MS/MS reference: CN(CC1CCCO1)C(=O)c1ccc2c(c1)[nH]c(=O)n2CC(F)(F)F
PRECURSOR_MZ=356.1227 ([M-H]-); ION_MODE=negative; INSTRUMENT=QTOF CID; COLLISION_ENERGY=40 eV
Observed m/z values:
mz,intensity
336.1160,22
316.1097,5
288.1154,100
268.1079,3
258.1246,13
184.0513,3
127.0299,7
Collision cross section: 183.1
